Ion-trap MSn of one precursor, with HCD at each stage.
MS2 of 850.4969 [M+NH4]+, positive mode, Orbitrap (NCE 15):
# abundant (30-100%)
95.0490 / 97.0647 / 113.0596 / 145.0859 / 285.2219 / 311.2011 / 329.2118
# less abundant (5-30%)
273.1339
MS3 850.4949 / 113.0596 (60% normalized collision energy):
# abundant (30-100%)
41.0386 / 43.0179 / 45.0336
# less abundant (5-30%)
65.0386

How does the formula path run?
C45H72NO14+, minus C39H63NO12 gives C6H9O2+
Which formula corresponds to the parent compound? C45H68O14. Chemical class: Lipids and lipid-like molecules > Steroids and steroid derivatives > Steroid esters. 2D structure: CC=C(C)C(=O)OC1C2C3(C)CCC(OC4CC(OC)C(OC5OC(C)C(O)C(OC)C5O)C(C)O4)CC3CCC23OC32CCC(C(C)=O)C2(C)C1OC(=O)C(C)=CC. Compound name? Marsdenoside B. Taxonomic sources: Marsdenia tenacissima.
